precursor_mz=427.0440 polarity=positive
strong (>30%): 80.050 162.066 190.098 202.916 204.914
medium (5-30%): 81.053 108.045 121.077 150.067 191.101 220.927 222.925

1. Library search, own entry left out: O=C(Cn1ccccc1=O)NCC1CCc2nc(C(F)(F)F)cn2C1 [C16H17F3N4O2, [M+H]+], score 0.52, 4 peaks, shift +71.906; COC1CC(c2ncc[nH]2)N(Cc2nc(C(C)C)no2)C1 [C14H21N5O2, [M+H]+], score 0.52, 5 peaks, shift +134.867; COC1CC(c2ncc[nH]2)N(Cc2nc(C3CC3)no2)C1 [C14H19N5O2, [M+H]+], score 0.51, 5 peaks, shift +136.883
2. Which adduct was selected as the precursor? [M+NH4]+
3. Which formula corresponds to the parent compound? C16H16BrN3O3S
4. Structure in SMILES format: CC(C)(c1noc(C2(C#N)CCC2)n1)S(=O)(=O)c1ccc(Br)cc1
5. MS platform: Bruker timsTOF Pro 2
6. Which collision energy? 40 eV
7. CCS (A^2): 193.1
